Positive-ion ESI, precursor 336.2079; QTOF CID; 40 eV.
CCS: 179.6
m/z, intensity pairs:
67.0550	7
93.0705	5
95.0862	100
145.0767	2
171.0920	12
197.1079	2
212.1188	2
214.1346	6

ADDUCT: [M+H]+
NEUTRAL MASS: 335.1998
PRECURSOR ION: C21H26N3O+
FRAGMENTS: 214.1346 C13H16N3+, 171.0920 C11H11N2+, 95.0862 C7H11+, 93.0705 C7H9+, 67.0550 C5H7+
FORMULA: C21H25N3O
RDBE: 11
GROUPS: amide; aniline nitrogen; benzene ring; pyridine; piperazine
SMILES: CC1(C(=O)N2CCN(c3ccc4ccccc4n3)CC2)CC=CCC1
